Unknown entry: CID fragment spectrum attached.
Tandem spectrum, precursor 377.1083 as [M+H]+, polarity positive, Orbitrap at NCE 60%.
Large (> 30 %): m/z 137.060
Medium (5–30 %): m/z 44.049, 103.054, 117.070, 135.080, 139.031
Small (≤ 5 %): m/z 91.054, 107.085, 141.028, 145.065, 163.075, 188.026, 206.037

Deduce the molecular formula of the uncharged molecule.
C19H21ClN2O2S
Putative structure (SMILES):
Oc1cc2c(cc1O)CN(C(=S)NCCc1ccc(Cl)cc1)CCC2
Compound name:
TO0A0464
